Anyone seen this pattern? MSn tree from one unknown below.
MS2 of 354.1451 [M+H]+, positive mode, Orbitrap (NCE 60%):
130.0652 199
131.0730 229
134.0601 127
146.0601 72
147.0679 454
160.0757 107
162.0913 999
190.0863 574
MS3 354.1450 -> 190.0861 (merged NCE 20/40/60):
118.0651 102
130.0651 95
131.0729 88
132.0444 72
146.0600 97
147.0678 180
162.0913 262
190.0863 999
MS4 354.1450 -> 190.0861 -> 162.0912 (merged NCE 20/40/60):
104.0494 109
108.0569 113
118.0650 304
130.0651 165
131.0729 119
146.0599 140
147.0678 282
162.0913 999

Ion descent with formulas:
C19H20N3O4+ -(C8H8N2O2)-> C11H12NO2+ -(CO)-> C10H12NO+
formula	C19H19N3O4
smiles	COc1cccc(N2CC(NC(=O)c3cccc(C(N)=O)c3)CC2=O)c1
